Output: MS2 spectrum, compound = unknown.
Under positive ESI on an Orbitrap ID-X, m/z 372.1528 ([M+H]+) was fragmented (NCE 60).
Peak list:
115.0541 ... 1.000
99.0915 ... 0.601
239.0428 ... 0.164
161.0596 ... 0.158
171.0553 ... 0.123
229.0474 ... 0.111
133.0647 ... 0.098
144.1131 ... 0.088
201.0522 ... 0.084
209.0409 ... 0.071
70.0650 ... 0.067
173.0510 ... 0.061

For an [M+H]+ ion, the uncharged species has mass 372.1528 - 1.0073 = 371.1455 Da.
Taking C17H20F3N3O3 from the 44 candidates at 5 ppm (-0.4 ppm error, RDBE 8).
Diagnostic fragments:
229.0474 C11H8F3O2+, loss of C6H13N3O
201.0522 C10H8F3O+, loss of C7H13N3O2
161.0596 C10H9O2+, loss of C7H12F3N3O
144.1131 C6H14N3O+, loss of C11H7F3O2
133.0647 C9H9O+, loss of C8H12F3N3O2
115.0541 C9H7+, loss of C8H14F3N3O3
99.0915 C5H11N2+, loss of C12H10F3NO3
Each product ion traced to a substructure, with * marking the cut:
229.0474 *C(=O)C1CC1c1ccc(OC(F)(F)F)cc1
201.0522 *C1CC1c1ccc(OC(F)(F)F)cc1
161.0596 *Oc1ccc(C2CC2C(*)=O)cc1
144.1131 *N1CCN(CC(N)=O)CC1
ID: NC(=O)CN1CCN(C(=O)C2CC2c2ccc(OC(F)(F)F)cc2)CC1  FORMULA: C17H20F3N3O3
